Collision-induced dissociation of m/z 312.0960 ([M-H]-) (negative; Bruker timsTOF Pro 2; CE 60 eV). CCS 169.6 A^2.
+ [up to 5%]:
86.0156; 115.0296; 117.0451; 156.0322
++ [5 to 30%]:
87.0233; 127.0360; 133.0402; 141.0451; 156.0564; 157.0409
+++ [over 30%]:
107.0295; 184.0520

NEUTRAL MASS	313.1027
FORMULA	C17H13F2N3O
FRAGMENTS	184.0520 C10H6N3O-, 107.0295 C7H4F-, 87.0233 C7H3-
SMILES	Cc1cc(F)c(C(=O)Nc2ccccc2-c2ncc[nH]2)cc1F
NAME	2,5-difluoro-N-[2-(1H-imidazol-2-yl)phenyl]-4-methylbenzamide
